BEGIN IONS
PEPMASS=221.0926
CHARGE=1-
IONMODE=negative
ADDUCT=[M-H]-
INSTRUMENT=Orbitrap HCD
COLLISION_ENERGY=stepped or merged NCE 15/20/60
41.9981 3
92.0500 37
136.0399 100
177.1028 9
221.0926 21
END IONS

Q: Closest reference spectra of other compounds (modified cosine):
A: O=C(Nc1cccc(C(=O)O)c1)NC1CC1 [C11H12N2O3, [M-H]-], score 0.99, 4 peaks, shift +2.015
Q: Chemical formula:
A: C11H14N2O3
Q: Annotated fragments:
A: 177.1028 C10H13N2O-; 136.0399 C7H6NO2-; 92.0500 C6H6N-; 41.9981 CNO-
Q: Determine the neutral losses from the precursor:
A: CO2 (carbon dioxide) to 177.1028
Q: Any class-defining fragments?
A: 41.9981 = cyanate
Q: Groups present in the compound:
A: carboxylic acid; urea; benzene ring
Q: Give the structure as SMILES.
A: CC(C)NC(=O)Nc1cccc(C(=O)O)c1
